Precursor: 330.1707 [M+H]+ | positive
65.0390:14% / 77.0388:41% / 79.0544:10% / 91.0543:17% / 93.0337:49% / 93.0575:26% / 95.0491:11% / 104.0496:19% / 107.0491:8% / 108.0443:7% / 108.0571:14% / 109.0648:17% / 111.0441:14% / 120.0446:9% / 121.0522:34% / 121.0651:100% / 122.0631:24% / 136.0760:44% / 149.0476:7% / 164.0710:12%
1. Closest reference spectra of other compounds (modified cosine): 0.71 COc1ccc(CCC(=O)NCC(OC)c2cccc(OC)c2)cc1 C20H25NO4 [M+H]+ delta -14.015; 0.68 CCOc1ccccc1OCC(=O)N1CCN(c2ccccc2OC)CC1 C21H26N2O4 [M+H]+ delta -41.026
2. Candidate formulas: C19H23NO4 (+2.2 ppm), C9H24FN7O3S (-3.4 ppm), C10H28N5O3PS (-4.9 ppm), C19H24ClN3 (-7.4 ppm); 35 CHNOPSFCl formulas within 10 ppm
3. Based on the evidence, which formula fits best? C19H23NO4
4. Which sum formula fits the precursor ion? C19H24NO4+
5. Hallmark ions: 77.0388 = phenyl
6. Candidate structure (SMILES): COc1ccc(NC(=O)COc2cccc(OCC(C)C)c2)cc1
7. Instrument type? Bruker timsTOF Pro 2
8. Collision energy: 60 eV
9. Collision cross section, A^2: 191.6
